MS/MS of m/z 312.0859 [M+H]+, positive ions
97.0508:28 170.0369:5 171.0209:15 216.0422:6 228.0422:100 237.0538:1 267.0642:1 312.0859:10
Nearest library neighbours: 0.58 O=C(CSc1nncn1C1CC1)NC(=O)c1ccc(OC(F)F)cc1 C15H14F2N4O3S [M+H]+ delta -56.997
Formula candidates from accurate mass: C12H14ClN5O3 (+0.3 ppm), C10H10FN7O4 (+2.6 ppm), C10H18FN3O3S2 (+4.1 ppm); 29 CHNOPSFCl formulas within 5 ppm
Give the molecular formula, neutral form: C12H14ClN5O3
RDBE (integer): 8
Identify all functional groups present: amide; methoxy; benzene ring; aryl chloride
Compound: 2-{2-chloro-6-methoxy-4-[(1H-1,2,4-triazol-3-ylamino)methyl]phenoxy}acetamide
Proposed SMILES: COc1cc(CNc2ncn[nH]2)cc(Cl)c1OCC(N)=O
Which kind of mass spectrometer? Orbitrap ID-X
CE: NCE 20%
